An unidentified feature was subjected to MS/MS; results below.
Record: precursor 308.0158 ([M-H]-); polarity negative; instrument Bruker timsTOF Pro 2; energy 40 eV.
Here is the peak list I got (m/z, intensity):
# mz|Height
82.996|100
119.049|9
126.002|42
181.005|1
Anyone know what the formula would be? C14H12ClNO3S. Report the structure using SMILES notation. c1cccc(C(CC(=O)O)NC(=O)c2cccs2)c1Cl. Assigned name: 3-(2-chlorophenyl)-3-[(thiophen-2-yl)formamido]propanoic acid.
